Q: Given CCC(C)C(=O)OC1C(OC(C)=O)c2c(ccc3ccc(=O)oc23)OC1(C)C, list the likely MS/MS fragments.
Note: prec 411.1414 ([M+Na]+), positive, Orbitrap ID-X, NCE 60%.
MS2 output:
Large [> 30 %]: m/z 57.0697 [C4H9+]	175.0390 [C10H7O3+]	227.0703 [C14H11O3+]	245.0803 [C14H13O4+]
